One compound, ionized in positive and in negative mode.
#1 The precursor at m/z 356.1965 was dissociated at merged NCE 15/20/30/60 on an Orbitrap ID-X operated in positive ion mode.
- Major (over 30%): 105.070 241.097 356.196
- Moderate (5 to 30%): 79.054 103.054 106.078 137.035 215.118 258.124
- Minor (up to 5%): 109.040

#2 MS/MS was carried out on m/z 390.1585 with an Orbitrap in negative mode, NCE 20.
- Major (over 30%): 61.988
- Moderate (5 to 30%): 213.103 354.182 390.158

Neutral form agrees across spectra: 355.1892 from 356.1965 as [M+H]+; 355.1891 from 390.1585 as [M+Cl]-.
Q: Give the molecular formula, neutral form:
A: C20H25N3O3
Q: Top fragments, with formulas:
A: from the [M+H]+ precursor, 258.124 C14H16N3O2+; 241.097 C14H13N2O2+; 105.070 C8H9+; 103.054 C8H7+; 79.054 C6H7+
Q: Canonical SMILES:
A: c1(C)cccc(Oc2ccc(NC(=O)NC3(C)CCOCC3)cn2)c1C
